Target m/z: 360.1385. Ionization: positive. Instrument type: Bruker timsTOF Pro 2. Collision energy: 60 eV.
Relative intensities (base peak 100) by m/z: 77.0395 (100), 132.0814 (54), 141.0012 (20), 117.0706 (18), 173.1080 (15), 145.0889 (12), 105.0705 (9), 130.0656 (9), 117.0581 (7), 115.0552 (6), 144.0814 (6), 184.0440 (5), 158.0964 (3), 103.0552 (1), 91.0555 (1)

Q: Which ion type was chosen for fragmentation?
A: [M+H]+
Q: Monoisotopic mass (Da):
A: 359.1304
Q: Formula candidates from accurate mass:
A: C18H21N3O3S (+2.4 ppm), C17H26ClNO3S (-2.7 ppm), C14H20F2N5O2P (-2.9 ppm), C12H23F2N3O5S (-4.0 ppm), C14H17N9OS (+9.9 ppm); 79 CHNOPSFCl formulas within 10 ppm
Q: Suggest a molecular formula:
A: C18H21N3O3S
Q: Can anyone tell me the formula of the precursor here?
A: C18H22N3O3S+
Q: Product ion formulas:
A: 141.0012 C6H5O2S+; 132.0814 C9H10N+; 77.0395 C6H5+
Q: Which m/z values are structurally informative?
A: 77.0395 = phenyl
Q: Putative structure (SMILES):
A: NC(=O)C1c2ccccc2CCN1CCNS(=O)(=O)c1ccccc1
